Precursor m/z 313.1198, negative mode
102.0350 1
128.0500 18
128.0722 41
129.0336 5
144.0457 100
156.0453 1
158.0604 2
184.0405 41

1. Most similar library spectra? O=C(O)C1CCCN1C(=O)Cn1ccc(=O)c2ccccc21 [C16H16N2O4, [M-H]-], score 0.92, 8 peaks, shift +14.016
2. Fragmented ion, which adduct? [M-H]-
3. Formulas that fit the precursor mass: C8H20FN6O4P (+1.0 ppm), C17H18N2O4 (+1.3 ppm), C9H22N4O6S (+3.4 ppm), C20H17F3 (-3.7 ppm), C15H23FN2S2 (-5.1 ppm); 48 CHNOPSFCl formulas within 10 ppm
4. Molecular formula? C17H18N2O4
5. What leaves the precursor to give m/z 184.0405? C6H11NO2
6. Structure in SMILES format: n1(CC(=O)N2CCCCC2C(=O)O)ccc(=O)c2ccccc21
7. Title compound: (2R)-1-[2-(4-oxo-1,4-dihydroquinolin-1-yl)acetyl]piperidine-2-carboxylic acid
8. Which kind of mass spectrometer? Bruker timsTOF Pro 2
9. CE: 60 eV
10. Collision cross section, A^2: 175.6
